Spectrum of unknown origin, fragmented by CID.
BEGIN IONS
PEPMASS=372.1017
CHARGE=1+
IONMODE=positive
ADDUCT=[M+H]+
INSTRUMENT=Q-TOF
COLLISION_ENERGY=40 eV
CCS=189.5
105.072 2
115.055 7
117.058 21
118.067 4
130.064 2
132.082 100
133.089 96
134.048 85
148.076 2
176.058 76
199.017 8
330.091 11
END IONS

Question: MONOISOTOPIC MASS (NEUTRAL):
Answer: 371.0940
Question: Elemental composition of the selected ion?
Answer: C18H18N3O4S+
Question: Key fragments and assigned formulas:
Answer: 176.058 C9H8N2O2+; 134.048 C7H6N2O+; 133.089 C9H11N+; 132.082 C9H10N+; 117.058 C8H7N+
Question: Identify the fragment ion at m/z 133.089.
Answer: C9H11N+
Question: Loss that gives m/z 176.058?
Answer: C9H10NO2S
Question: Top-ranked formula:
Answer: C18H17N3O4S
Question: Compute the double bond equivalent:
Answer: 12
Question: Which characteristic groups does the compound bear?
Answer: lactam; aniline nitrogen; sulfonamide; benzene ring
Question: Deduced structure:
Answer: O=C1CC(=O)Nc2cc(S(=O)(=O)N3CCCc4ccccc43)ccc2N1
